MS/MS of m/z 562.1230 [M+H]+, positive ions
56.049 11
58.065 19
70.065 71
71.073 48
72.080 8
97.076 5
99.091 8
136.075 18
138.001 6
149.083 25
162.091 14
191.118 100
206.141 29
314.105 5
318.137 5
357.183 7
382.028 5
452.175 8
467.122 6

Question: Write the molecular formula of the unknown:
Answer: C23H28BrN7O3S
Question: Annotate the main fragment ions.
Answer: 206.141 C12H18N2O+; 191.118 C11H15N2O+; 162.091 C10H12NO+; 149.083 C9H11NO+; 136.075 C8H10NO+; 71.073 C4H9N+; 70.065 C4H8N+; 58.065 C3H8N+
Question: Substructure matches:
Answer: methoxy; tertiary amine; aniline nitrogen; sulfonamide; benzene ring; piperazine; pyrimidine
Question: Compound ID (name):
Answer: ALK inhibitor 1
Question: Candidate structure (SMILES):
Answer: CNS(=O)(=O)c1ccccc1Nc1nc(Nc2ccc(N3CCN(C)CC3)cc2OC)ncc1Br
Question: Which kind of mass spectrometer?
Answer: Orbitrap ID-X
Question: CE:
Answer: NCE 45%
